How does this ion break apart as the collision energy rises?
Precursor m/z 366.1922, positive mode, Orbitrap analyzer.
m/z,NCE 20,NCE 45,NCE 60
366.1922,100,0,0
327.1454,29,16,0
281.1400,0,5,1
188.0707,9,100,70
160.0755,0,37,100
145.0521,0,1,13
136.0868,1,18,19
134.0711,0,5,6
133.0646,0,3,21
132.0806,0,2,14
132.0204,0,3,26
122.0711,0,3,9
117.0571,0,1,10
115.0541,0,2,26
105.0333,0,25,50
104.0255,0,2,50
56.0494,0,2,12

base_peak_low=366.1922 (C20H24N5O2+); base_peak_high=160.0755 (C10H10NO+)
How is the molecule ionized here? [M+H]+
Key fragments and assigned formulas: 188.0707 C11H10NO2+, 160.0755 C10H10NO+, 145.0521 C9H7NO+, 136.0868 C7H10N3+, 132.0806 C9H10N+, 132.0204 C8H4O2+, 105.0333 C7H5O+, 104.0255 C7H4O+
Neutral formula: C20H23N5O2
Top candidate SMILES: C1CCN(c2cccnn2)CCN1C(=O)c1ccc(C(=O)NC2CC2)cc1
